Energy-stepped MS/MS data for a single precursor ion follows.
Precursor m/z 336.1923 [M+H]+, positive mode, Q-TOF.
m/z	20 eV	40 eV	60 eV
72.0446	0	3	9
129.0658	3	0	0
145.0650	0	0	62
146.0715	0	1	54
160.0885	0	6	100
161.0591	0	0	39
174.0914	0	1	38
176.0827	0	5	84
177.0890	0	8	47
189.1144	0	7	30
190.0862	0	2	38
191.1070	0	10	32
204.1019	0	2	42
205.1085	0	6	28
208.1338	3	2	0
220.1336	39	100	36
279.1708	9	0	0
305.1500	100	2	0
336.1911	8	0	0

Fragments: 305.1500 C16H21N2O4+, 220.1336 C13H18NO2+, 205.1085 C12H15NO2+, 204.1019 C12H14NO2+, 191.1070 C12H15O2+, 190.0862 C11H12NO2+, 174.0914 C11H12NO+, 161.0591 C10H9O2+
Formula: C17H25N3O4
Smiles: CNC(=O)NC(=O)CCN1CCc2cc(OC)c(OC)cc2CC1
